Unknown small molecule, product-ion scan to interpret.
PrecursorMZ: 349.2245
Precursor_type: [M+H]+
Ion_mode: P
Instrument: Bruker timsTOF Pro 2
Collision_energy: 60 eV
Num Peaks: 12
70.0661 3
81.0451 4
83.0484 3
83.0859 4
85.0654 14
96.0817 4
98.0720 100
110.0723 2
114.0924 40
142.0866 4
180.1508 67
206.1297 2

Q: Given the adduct [M+H]+, what is the neutral mass? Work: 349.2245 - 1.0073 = 348.2172 Da.
Mass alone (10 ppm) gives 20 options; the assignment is C18H28N4O3, error +3.1 ppm, RDBE 7.
My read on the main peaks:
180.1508 C10H18N3+, loss of C8H11NO3
114.0924 C6H12NO+, loss of C12H17N3O2
98.0720 C4H8N3+, loss of C14H21NO3
85.0654 C5H9O+, loss of C13H20N4O2
81.0451 C4H5N2+, loss of C14H24N2O3
This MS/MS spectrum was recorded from N(C(=O)CN1CCCCC(O)C1=O)c1cc(C2CCCCC2)nn1C, which has the formula C18H28N4O3.
